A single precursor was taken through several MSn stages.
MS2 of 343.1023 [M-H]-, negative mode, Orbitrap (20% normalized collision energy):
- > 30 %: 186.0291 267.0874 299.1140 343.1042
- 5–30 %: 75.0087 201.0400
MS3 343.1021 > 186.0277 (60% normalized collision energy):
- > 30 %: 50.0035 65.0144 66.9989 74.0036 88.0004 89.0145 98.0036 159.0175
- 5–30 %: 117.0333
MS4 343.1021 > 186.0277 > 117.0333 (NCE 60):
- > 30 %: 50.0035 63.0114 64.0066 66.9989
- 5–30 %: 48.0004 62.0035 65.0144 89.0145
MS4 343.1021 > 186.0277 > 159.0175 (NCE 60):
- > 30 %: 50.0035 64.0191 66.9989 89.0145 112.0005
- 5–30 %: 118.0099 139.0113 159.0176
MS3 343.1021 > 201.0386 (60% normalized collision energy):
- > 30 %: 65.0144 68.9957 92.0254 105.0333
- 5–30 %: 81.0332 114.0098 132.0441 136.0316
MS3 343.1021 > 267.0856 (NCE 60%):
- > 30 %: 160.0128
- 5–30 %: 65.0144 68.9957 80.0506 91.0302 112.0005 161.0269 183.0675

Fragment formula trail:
C14H14F3N4O3- -(C7H11NO3)-> C7H3F3N3- -(CF3)-> C6H3N3-
C14H14F3N4O3- -(C7H11NO3)-> C7H3F3N3- -(CHN)-> C6H2F3N2-
C14H14F3N4O3- -(C7H10O3)-> C7H4F3N4-
C14H14F3N4O3- -(C2H4O3)-> C12H10F3N4-
1. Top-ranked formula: C14H15F3N4O3
2. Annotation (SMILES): COCC1(C(=O)O)CCN(c2nccn3nc(C(F)(F)F)cc23)C1
